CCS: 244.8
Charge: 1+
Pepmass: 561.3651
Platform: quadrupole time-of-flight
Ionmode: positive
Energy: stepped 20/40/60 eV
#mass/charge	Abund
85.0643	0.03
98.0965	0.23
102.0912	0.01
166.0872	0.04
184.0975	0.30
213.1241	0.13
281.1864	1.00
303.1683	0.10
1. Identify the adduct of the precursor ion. [2M+H]+
2. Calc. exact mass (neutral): 280.1787
3. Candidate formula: C15H24N2O3
4. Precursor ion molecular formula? C30H49N4O6+
5. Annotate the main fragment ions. 281.1864 C15H25N2O3+, 184.0975 C9H14NO3+, 98.0965 C6H12N+
6. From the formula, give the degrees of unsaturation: 5
7. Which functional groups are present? amide; lactam
8. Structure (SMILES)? O=C(NCC1CCCO1)C1CC(=O)N(C2CCCC2)C1
